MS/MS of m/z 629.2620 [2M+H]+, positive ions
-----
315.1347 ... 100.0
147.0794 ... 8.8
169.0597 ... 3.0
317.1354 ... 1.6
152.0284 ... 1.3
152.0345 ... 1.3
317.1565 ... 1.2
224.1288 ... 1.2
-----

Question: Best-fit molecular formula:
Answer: C17H18N2O4
Question: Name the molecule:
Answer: rac-4-methoxy-N-[(1R,2S)-2-(3-methoxyphenyl)cyclopropyl]-6-oxo-1,6-dihydropyridine-3-carboxamide
Question: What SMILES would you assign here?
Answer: COc1cccc(C2CC2NC(=O)c2c[nH]c(=O)cc2OC)c1
Question: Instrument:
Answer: Bruker timsTOF Pro 2
Question: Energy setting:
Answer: 20 eV
Question: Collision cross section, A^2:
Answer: 241.2
